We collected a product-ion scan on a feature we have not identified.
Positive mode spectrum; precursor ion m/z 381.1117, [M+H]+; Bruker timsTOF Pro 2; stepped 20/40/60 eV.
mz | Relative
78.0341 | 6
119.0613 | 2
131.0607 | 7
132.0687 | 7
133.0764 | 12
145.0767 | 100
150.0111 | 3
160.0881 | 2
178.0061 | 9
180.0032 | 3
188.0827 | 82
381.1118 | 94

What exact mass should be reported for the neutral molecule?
380.1040
Calculated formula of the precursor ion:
C20H18ClN4O2+
Determine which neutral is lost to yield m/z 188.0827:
C10H8ClNO
Formula:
C20H17ClN4O2
Predicted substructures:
amide, benzene ring, pyridine, imidazole, aryl chloride
SMILES:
Cc1nc2ccccn2c1CNC(=O)c1c(-c2ccccc2Cl)noc1C
